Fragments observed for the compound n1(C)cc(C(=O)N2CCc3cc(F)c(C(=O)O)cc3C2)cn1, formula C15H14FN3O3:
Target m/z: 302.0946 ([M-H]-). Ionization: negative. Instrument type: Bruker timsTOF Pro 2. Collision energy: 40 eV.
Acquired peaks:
{"peaks": {"103.053": 18, "107.025": [5, "C5H3N2O-"], "159.062": 28, "170.073": 9, "181.055": [9, "C9H8FNO2-"], "184.059": 8, "202.067": 20, "203.075": 4, "235.072": 5, "238.099": [100, "C14H12N3O-"]}}
Collision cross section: 187.3
